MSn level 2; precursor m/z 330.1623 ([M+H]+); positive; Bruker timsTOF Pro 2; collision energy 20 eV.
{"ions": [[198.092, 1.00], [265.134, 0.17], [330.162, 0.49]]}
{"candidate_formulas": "C13H23F4N3S (+0.4 ppm), C20H24ClNO (+1.2 ppm), C18H20FN3O2 (+3.2 ppm), C12H22F3N3O4 (-3.7 ppm), C8H18F3N9O2 (+4.5 ppm); 41 CHNOPSFCl formulas within 10 ppm", "formula": "C18H20FN3O2", "smiles": "NC(=O)C1CC(F)CN1Cc1cccc(OCc2ccccn2)c1"}
